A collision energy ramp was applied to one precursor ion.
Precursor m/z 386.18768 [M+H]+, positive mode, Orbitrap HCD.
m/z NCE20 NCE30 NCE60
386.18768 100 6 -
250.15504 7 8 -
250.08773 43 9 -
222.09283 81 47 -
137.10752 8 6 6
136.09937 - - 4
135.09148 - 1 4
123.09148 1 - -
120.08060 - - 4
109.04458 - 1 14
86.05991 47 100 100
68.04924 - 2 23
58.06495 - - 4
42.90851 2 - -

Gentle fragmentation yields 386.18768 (C21H25FN3O3+) as the main ion, while stronger fragmentation makes 86.05991 (C4H8NO+) the main ion.
Major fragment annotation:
250.08773 C13H13FNO3+; 222.09283 C12H13FNO2+; 109.04458 C7H6F+; 86.05991 C4H8NO+; 68.04924 C4H6N+
Which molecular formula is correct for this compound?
C21H24FN3O3
Molecular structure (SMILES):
CCc1cnccc1CNC(=O)C1CC(O)CN1C(=O)Cc1ccccc1F
